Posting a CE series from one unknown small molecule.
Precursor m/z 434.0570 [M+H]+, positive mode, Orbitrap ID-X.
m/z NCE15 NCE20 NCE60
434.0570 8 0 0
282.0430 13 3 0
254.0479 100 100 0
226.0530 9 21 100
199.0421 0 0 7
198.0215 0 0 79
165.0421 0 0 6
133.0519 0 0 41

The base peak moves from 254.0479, C14H9ClN3+, at the lowest energy to 226.0530, C10H12NO3S+, at the highest.
Which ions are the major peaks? 254.0479 C14H9ClN3+; 226.0530 C10H12NO3S+; 198.0215 C8H8NO3S+. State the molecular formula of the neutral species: C19H16ClN3O5S. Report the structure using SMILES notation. CCS(=O)(=O)c1ccc2c(c1)N(Cc1nc(-c3ccccc3Cl)no1)C(=O)CO2. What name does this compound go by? 4-{[3-(2-CHLOROPHENYL)-1,2,4-OXADIAZOL-5-YL]METHYL}-6-(ETHANESULFONYL)-3,4-DIHYDRO-2H-1,4-BENZOXAZIN-3-ONE.
